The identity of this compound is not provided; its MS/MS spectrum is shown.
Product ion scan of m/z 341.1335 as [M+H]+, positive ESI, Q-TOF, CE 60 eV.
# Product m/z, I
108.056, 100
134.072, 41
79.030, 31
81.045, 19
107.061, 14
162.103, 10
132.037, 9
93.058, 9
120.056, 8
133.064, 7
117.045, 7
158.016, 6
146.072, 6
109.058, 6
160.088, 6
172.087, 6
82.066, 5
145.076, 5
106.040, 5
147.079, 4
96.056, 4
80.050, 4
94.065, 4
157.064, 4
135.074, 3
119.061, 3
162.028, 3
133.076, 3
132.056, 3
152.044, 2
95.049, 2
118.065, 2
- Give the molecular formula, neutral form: C14H15F3N6O
- Elucidated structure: O=C(Nc1cc(C(F)(F)F)n[nH]1)C1CCN(c2cnccn2)CC1
